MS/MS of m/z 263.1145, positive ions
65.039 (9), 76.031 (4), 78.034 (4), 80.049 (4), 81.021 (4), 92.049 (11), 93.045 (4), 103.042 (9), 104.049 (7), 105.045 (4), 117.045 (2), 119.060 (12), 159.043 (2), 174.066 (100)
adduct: [M+H]+
formula: C12H14N4O3
fragments: 174.066 C9H8N3O+, 93.045 C5H5N2+, 81.021 C4H3NO+
smiles: CC(NC(=O)c1cnn(C)c1-n1cccc1)C(=O)O
instrument: Orbitrap ID-X, MSn scans merged into one pseudo-MS2
collision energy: merged NCE 15/20/40/60
